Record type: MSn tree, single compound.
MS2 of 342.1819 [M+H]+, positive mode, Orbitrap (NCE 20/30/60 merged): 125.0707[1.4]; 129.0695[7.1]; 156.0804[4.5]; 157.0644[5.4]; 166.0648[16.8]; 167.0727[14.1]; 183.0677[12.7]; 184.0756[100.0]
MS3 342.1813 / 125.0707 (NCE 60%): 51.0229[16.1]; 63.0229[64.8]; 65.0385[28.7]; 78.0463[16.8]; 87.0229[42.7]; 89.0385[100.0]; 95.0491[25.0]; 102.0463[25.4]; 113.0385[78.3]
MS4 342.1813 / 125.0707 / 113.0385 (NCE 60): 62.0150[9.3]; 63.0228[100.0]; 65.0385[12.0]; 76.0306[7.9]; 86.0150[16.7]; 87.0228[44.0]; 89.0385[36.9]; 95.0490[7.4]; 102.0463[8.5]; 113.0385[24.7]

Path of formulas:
C19H24N3O3+, minus C13H15NO2 gives C6H9N2O+
- Formula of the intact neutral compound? C19H23N3O3
- Resolved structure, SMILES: COCC(=O)N1CCN(C(=O)c2c[nH]cc2Cc2ccccc2)CC1
